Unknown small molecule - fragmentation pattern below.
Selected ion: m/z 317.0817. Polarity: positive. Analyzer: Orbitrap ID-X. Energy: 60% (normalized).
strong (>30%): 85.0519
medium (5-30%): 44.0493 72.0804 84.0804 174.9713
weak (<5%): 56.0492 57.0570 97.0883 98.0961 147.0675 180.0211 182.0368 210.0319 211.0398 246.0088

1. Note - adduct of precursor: [M+H]+
2. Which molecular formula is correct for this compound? C14H18Cl2N2O2
3. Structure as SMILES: C1CCN(CCNC(=O)COc2ccc(Cl)cc2Cl)C1
